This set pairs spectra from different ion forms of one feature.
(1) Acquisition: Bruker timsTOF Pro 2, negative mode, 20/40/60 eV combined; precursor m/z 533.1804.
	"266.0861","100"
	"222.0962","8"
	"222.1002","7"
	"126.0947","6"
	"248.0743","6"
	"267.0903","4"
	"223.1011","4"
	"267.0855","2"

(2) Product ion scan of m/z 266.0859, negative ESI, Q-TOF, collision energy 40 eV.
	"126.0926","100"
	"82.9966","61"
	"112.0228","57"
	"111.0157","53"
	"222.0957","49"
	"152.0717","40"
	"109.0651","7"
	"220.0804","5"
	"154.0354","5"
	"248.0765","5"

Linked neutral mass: 267.0938 from 533.1804 as [2M-H]-; 267.0932 from 266.0859 as [M-H]-
Formula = C13H17NO3S
Fragments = from the [2M-H]- precursor, 266.0861 C13H16NO3S-, 248.0743 C13H14NO2S-, 222.0962 C12H16NOS-
Smiles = s1ccc(CNC(=O)C2CCCC(C(=O)O)C2)c1
